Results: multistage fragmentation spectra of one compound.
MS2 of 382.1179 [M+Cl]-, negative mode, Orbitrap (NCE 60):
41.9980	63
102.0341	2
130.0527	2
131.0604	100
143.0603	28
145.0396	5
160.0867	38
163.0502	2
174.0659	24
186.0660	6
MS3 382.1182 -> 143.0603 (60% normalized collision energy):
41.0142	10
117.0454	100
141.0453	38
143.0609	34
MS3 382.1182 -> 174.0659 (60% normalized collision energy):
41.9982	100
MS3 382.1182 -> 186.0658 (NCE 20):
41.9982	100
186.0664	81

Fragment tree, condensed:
C18H17ClN7O- -(C9H10ClN5O)-> C9H7N2-
Composition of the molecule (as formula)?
C18H17N7O
Molecule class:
Benzene and substituted derivatives / Phenylacetamides
Structure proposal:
O=C(NCCc1nc2ccccc2[nH]1)C(c1ccccc1)n1cnnn1
